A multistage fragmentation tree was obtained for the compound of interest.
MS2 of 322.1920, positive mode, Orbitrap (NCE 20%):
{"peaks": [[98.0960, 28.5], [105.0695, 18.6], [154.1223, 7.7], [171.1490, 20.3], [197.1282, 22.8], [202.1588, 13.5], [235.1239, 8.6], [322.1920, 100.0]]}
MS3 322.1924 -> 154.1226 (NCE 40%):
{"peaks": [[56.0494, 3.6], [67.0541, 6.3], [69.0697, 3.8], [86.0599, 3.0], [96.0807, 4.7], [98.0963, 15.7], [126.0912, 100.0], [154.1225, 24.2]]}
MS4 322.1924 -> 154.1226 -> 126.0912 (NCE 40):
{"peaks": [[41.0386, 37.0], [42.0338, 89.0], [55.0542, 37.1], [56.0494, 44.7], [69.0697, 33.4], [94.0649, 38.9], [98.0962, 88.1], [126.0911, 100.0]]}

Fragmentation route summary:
C17H25FN3O2+ -(C8H9FN2O)-> C9H16NO+ -(C2H4)-> C7H12NO+
ADDUCT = [M+H]+
FORMULA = C17H24FN3O2
SMILES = O=C(NCc1ccc(F)cc1)NCC1(N2CCOCC2)CCC1
